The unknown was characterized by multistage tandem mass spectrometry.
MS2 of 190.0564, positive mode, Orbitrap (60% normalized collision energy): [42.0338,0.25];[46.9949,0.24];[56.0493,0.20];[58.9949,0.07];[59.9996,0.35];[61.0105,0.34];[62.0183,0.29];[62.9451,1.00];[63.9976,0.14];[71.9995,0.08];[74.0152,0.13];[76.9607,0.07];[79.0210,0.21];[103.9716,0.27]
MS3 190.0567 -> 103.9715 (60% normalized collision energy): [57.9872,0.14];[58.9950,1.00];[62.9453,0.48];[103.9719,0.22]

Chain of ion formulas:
C6H13N3PS+ -(C4H10N2)-> C2H3NPS+
Adduct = [M+H]+
Formula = C6H12N3PS
Smiles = S=P(N1CC1)(N1CC1)N1CC1
Name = thiotepa
